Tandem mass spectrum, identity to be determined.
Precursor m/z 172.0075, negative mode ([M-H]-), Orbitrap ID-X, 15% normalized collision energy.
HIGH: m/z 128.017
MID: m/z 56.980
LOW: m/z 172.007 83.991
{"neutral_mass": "173.0147", "precursor_ion": "C6H6NO3S-", "fragments": "128.017 C5H6NOS-", "neutral_losses": "CO2 (carbon dioxide) to 128.017", "formula": "C6H7NO3S", "rdbe": "4", "groups": "carboxylic acid; alcohol; thiazole", "name": "2-(1-hydroxyethyl)-1,3-thiazole-5-carboxylic acid", "smiles": "CC(O)c1ncc(C(=O)O)s1"}
